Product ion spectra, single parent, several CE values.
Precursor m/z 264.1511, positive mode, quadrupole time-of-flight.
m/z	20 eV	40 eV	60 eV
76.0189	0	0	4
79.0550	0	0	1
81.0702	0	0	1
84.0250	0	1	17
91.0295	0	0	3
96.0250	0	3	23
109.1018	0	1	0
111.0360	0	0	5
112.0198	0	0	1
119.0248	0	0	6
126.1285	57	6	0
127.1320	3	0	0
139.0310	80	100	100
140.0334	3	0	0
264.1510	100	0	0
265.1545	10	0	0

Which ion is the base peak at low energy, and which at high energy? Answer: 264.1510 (C14H19FN3O+) and 139.0310 (C6H4FN2O+), respectively.
Q: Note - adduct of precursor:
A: [M+H]+
Q: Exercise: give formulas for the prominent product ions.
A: 139.0310 C6H4FN2O+; 126.1285 C8H16N+; 96.0250 C5H3FN+
Q: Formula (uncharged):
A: C14H18FN3O
Q: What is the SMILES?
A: O=C(Nc1cncc(F)c1)N1CC2CCCCC2C1
